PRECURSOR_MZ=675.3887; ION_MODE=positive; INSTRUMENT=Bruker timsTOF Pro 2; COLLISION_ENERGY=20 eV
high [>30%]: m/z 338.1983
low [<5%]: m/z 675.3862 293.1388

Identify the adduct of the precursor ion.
[2M+H]+
Top-ranked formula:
C19H23N5O
Which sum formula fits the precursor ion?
C38H47N10O2+
Assign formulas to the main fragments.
338.1983 C19H24N5O+
Detected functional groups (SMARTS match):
amide, aniline nitrogen, benzene ring, imidazole, pyrimidine
Best-matching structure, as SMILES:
Cc1cc(C)n2cc(CNc3ccc(C(=O)N(C)C)c(C)c3)nc2n1
